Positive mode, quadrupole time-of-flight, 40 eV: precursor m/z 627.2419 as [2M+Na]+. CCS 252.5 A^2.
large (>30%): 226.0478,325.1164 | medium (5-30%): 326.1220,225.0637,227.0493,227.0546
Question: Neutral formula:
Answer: C16H18N2O4
Question: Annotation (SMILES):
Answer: CCC(C)(NC(=O)c1nc(-c2ccccc2)oc1C)C(=O)O
